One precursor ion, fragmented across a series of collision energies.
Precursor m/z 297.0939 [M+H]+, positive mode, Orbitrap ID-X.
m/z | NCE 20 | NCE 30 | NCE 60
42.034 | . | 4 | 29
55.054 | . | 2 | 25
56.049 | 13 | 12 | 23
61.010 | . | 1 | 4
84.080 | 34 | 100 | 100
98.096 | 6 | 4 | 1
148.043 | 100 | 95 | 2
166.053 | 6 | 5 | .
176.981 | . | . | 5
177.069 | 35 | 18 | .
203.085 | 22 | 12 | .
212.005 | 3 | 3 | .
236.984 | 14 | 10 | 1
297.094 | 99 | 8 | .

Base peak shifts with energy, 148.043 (C5H10NO2S+) first, then 84.080 (C5H10N+) at the top of the ramp.
Identify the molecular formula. C10H20N2O4S2. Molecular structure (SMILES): C1CCCN(S(=O)(=O)N2CC(S(=O)(=O)CC)C2)C1. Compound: 1-{[3-(ethanesulfonyl)azetidin-1-yl]sulfonyl}piperidine.
